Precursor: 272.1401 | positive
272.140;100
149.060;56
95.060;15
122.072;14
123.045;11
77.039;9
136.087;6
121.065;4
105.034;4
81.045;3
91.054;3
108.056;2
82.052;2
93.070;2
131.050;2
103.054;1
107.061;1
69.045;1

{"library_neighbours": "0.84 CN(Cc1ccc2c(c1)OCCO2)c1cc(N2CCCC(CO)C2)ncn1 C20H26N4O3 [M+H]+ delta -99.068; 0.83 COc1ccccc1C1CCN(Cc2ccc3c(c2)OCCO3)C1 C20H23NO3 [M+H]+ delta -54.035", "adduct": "[M+H]+", "formula": "C15H17N3O2", "diagnostic_ions": "91.054 = benzyl/tropylium, 77.039 = phenyl", "smiles": "c1cn2c(n1)CN(Cc1ccc3c(c1)OCCO3)CC2", "name": "7-[(2,3-dihydro-1,4-benzodioxin-6-yl)methyl]-5H,6H,7H,8H-imidazo[1,2-a]pyrazine", "instrument": "Bruker timsTOF Pro 2", "collision_energy": "stepped 20/40/60 eV", "ccs": "165.8"}
